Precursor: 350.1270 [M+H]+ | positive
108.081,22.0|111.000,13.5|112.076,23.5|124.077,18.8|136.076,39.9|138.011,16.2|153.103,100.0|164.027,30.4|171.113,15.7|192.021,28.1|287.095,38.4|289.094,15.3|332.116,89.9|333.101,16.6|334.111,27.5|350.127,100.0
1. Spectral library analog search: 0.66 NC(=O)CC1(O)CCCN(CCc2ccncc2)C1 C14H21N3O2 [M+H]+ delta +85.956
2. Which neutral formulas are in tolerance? C17H20ClN3O3 (+1.2 ppm), C15H19N5O3S (-3.3 ppm), C11H22ClF2N3O5 (-5.4 ppm); 80 CHNOPSFCl formulas within 10 ppm
3. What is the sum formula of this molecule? C17H20ClN3O3
4. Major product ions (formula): 332.116 C17H19ClN3O2+; 287.095 C16H16ClN2O+; 164.027 C9H7ClN+; 153.103 C8H13N2O+; 136.076 C8H10NO+
5. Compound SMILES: NC(=O)CC1(O)CCCN(Cc2cc(-c3ccc(Cl)cc3)no2)C1
6. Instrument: Bruker timsTOF Pro 2
7. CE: stepped 20/40/60 eV
8. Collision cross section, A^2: 187.1
